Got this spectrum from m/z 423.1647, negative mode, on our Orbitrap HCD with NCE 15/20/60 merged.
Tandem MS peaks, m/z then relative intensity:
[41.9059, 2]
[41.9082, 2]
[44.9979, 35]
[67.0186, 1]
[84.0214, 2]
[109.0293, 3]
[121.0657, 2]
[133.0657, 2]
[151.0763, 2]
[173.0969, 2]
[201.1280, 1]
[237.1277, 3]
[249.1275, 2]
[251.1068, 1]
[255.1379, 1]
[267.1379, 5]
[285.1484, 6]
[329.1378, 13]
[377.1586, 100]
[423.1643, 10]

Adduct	[M+HCOO]-
Neutral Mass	378.1679
Formula	C20H26O7
Precursor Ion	C21H27O9-
Fragments	377.1586 C20H25O7-; 329.1378 C19H21O5-; 285.1484 C18H21O3-; 267.1379 C18H19O2-; 109.0293 C6H5O2-; 44.9979 CHO2-
Smiles	CC1CC2OCC3(O)CCC(O)C(C14CC(c1ccoc1)OC4=O)C23CO
Name	challenge-201
